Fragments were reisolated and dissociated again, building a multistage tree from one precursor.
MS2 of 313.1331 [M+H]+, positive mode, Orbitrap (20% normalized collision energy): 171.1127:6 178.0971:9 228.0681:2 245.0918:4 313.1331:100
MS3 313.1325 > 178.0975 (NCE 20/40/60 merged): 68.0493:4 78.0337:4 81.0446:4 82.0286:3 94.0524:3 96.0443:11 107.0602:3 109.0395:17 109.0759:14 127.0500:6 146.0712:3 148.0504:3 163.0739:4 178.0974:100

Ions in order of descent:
C13H21N4O3S+ -(C4H9NO2S)-> C9H12N3O+
{"formula": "C13H20N4O3S", "smiles": "O=S(=O)(C1CC1)N(C)C1CCN(c2nccc(OC)n2)C1"}
